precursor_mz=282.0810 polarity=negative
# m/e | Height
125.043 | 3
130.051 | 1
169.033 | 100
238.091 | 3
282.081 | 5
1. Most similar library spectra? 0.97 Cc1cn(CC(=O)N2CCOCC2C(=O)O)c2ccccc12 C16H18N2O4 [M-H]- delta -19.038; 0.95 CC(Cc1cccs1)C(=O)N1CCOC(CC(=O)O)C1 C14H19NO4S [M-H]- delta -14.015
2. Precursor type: [M-H]-
3. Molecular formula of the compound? C13H17NO4S
4. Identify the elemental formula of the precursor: C13H16NO4S-
5. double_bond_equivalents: 6
6. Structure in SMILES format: CC(Cc1cccs1)C(=O)N1CCOCC1C(=O)O
7. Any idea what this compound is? 4-[2-methyl-3-(thiophen-2-yl)propanoyl]morpholine-3-carboxylic acid
8. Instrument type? Bruker timsTOF Pro 2
9. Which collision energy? 20 eV
10. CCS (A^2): 165.1
